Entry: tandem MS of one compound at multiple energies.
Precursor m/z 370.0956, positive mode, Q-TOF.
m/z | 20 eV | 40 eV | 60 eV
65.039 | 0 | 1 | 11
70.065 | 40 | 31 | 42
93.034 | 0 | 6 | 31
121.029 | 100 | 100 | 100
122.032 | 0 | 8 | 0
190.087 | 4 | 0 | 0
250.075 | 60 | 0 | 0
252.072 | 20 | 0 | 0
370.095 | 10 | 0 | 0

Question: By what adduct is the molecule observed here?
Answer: [M+H]+
Question: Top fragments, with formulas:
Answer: 250.075 C12H13ClN3O+, 121.029 C7H5O2+, 93.034 C6H5O+, 70.065 C4H8N+, 65.039 C5H5+
Question: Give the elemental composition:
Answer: C19H16ClN3O3
Question: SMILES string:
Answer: O=C(c1ccccc1O)N1CCCC1c1nc(-c2cccc(Cl)c2)no1
